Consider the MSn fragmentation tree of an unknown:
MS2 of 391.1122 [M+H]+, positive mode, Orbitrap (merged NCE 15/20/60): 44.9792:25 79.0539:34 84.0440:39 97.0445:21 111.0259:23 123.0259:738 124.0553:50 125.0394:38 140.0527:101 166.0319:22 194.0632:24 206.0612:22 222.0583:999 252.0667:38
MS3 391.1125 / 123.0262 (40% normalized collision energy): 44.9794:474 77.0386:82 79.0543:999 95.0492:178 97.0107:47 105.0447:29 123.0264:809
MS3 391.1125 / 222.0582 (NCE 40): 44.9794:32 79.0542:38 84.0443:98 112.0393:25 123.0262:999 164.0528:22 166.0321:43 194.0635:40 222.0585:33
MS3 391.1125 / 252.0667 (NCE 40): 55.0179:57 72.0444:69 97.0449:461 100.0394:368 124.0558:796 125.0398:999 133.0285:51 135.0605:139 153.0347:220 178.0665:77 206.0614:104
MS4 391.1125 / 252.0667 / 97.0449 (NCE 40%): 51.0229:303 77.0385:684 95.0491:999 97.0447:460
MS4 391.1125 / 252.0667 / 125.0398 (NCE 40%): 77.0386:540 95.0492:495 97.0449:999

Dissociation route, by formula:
C19H20FN2O4S+, minus C12H13FN2O4 gives C7H7S+
C19H20FN2O4S+, minus C8H8FNO2 gives C11H12NO2S+
C19H20FN2O4S+, minus C7H9NS gives C12H11FNO4+, minus C6H5NO4 gives C6H6F+
C19H20FN2O4S+, minus C7H9NS gives C12H11FNO4+, minus C5H5NO3 gives C7H6FO+
1. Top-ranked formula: C19H19FN2O4S
2. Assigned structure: O=C(CCC(=O)N1CCc2sccc2C1)NC(C(=O)O)c1ccccc1F
